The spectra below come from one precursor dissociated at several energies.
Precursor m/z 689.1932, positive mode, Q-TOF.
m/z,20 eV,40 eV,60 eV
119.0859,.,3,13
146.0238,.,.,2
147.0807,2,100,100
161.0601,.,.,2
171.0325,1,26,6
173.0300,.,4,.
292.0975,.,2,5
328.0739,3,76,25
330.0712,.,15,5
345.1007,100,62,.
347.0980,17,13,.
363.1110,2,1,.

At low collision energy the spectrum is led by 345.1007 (C18H18ClN2O3+); at high energy, 147.0807 (C10H11O+) takes over.
- What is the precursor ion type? [2M+H]+
- Molecular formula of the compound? C18H17ClN2O3
- Structure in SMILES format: Cc1cc2c(cc1C)C(C(=O)Nc1cc(C(N)=O)ccc1Cl)CO2
